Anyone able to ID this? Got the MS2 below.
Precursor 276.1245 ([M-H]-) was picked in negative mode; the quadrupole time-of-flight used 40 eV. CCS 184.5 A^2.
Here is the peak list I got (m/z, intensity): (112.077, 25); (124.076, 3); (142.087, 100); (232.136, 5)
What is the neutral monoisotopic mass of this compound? 277.1314. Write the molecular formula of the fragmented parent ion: C15H18NO4-. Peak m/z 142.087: C7H12NO2-. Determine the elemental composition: C15H19NO4. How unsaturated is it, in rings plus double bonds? 7. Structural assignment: O=C(CC1CCOCC1)NCc1ccc(C(=O)O)cc1.
